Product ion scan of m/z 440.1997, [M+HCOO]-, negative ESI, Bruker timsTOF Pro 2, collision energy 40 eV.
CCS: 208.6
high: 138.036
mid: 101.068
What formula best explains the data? C23H26FN3O2
For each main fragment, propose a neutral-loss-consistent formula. 138.036 C7H5FNO-
Annotated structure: O=C(NCCC(=O)N1CCN(CC=Cc2ccccc2)CC1)c1ccc(F)cc1
